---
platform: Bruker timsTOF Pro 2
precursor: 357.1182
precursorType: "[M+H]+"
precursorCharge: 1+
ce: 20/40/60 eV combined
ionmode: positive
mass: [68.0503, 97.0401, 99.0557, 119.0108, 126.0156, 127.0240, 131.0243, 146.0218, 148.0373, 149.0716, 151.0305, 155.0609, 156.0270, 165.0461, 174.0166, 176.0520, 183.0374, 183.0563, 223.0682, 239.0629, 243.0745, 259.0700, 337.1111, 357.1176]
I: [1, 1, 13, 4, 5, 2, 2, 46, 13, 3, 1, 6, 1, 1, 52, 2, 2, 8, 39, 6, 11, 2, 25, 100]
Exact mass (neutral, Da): 356.1096
Precursor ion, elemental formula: C15H16F3N4O3+
Key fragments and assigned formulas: 337.1111 C15H15F2N4O3+, 243.0745 C11H10F3N2O+, 239.0629 C11H9F2N2O2+, 223.0682 C11H9F2N2O+, 174.0166 C7H3F3NO+, 148.0373 C6H5F3N+, 146.0218 C6H3F3N+, 99.0557 C4H7N2O+
Propose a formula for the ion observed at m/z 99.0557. C4H7N2O+
Neutral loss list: FH (hydrogen fluoride) to 337.1111
Determine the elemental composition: C15H15F3N4O3
RDBE: 9
Does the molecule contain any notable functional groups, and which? amide, alcohol, pyridine, pyrrolidine, pyrazole, trifluoromethyl
Output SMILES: Cn1cc(OC2CN(C(=O)c3ccncc3C(F)(F)F)CC2O)cn1
What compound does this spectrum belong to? (3R,4R)-4-[(1-methyl-1H-pyrazol-4-yl)oxy]-1-[3-(trifluoromethyl)pyridine-4-carbonyl]pyrrolidin-3-ol
